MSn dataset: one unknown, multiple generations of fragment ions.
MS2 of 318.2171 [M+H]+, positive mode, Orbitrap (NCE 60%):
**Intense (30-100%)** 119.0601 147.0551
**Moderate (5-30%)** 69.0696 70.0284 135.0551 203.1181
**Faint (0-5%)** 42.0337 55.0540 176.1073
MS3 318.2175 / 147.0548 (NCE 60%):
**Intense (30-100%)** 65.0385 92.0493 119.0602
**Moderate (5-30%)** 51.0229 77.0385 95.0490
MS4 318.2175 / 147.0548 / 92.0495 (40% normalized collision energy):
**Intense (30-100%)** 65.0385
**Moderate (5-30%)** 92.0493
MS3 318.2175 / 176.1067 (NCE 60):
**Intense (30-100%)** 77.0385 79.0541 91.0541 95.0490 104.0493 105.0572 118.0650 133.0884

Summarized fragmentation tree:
C18H28N3O2+, minus C10H21NO gives C8H7N2O+, minus C2HNO gives C6H6N+
{"formula": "C18H27N3O2", "smiles": "CC1COCCN(C(=O)Nc2ccccc2N2CCCCC2)C1"}
